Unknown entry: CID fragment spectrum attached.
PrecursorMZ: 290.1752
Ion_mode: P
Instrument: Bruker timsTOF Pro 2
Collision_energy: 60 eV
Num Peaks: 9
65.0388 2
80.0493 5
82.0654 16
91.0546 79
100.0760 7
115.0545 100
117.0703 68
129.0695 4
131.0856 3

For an [M+H]+ ion, the uncharged species has mass 290.1752 - 1.0073 = 289.1679 Da.
12 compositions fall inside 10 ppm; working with C17H23NO3 (+0.4 ppm; RDBE 7).
Sub-formulas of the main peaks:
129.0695 C10H9+, loss of C7H15NO3
117.0703 C9H9+, loss of C8H15NO3
115.0545 C9H7+, loss of C8H17NO3
100.0760 C5H10NO+, loss of C12H14O2
91.0546 C7H7+, loss of C10H17NO3; benzyl/tropylium
82.0654 C5H8N+, loss of C12H16O3
80.0493 C5H6N+, loss of C12H18O3
Bond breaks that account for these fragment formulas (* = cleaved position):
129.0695 *CCC=Cc1ccccc1
117.0703 *CC=Cc1ccccc1
115.0545 *CC=Cc1ccccc1
The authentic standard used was 1-[(2S,4R)-2-(hydroxymethyl)-4-methoxypyrrolidin-1-yl]-5-phenylpent-4-en-1-one, C17H23NO3, SMILES COC1CC(CO)N(C(=O)CCC=Cc2ccccc2)C1.
